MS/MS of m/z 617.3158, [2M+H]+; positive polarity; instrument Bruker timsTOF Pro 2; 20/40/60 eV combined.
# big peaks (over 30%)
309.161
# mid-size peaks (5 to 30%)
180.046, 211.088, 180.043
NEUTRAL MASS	308.1536
PRECURSOR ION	C32H43F2N4O6+
FRAGMENTS	309.161 C16H22FN2O3+, 211.088 C10H12FN2O2+
FORMULA	C16H21FN2O3
RDBE	7
GROUPS	amide; benzene ring; aryl fluoride
SMILES	CC(=O)Nc1ccc(F)c(C(=O)N(C)CC2CCCCO2)c1
